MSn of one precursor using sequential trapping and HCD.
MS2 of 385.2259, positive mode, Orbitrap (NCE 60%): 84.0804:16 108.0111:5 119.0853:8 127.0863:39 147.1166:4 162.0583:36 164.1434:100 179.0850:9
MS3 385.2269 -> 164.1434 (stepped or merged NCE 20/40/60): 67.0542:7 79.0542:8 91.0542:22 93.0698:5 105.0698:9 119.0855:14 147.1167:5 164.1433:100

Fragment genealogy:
C18H33N4O3S+ -(C7H15N3O3S)-> C11H18N+
Which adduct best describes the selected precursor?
[M+H]+
Q: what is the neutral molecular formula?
C18H32N4O3S
Which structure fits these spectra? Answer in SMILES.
CS(=O)(=O)N1CCCC1CNC(=O)NCC1(N)C2CC3CC(C2)CC1C3
